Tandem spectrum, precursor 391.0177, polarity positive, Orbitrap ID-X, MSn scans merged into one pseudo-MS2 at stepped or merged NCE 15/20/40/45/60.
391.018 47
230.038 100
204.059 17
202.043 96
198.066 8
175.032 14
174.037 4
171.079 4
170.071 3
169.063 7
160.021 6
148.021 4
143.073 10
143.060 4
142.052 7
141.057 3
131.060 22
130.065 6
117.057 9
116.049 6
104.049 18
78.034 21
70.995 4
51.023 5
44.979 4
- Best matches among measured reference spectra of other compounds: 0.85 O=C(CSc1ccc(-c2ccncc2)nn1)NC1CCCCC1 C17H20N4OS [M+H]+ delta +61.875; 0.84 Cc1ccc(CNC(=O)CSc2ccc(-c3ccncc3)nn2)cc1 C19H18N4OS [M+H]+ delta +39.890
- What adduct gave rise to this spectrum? [M+H]+
- Which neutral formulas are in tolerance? C11H19Cl2F3O3S2 (-0.1 ppm), C17H12Cl2N4OS (-1.2 ppm), C13H10ClF2N4O4P (+2.0 ppm); 115 CHNOPSFCl formulas within 5 ppm
- From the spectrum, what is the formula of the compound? C17H12Cl2N4OS
- Which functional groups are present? amide, thioether, benzene ring, pyridine, aryl chloride
- Structure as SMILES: O=C(CSc1ccc(-c2cccnc2)nn1)Nc1cc(Cl)ccc1Cl
